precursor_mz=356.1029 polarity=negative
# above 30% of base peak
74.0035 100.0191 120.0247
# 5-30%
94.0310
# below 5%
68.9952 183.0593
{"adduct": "[M-H]-", "candidate_formulas": "C16H15F4N3O2 (+0.4 ppm), C17H11N9O (+4.3 ppm), C15H20ClF4NO2 (-4.7 ppm); 89 CHNOPSFCl formulas within 10 ppm", "formula": "C16H15F4N3O2", "fragments": "120.0247 C7H3FN-; 100.0191 C7H2N-", "smiles": "CC(=O)N1CC(NC(=O)c2ccc(F)c(C#N)c2)CCC1C(F)(F)F", "name": "N-[1-acetyl-6-(trifluoromethyl)piperidin-3-yl]-3-cyano-4-fluorobenzamide", "instrument": "Bruker timsTOF Pro 2", "collision_energy": "60 eV", "ccs": "187.2"}
